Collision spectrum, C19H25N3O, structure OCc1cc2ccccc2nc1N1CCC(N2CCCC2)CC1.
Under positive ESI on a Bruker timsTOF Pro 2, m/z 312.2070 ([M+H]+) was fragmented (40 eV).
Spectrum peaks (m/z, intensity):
m/z (Th) | Rel. Int.
---: | ---:
110.0972 | 6
142.0660 | 100
169.0770 | 30
182.0842 | 6
187.0875 | 39
199.0870 | 12
223.1238 | 19
241.1345 | 23
CCS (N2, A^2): 170.8
